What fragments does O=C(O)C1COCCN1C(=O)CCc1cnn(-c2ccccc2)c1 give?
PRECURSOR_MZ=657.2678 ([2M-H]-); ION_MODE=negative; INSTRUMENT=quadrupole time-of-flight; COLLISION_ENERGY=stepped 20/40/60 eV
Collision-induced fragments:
Product m/z  rel. int.
130.051  5.3
143.062  2.0
171.093  4.1
197.072  3.7
215.083  68.8
328.130  100.0
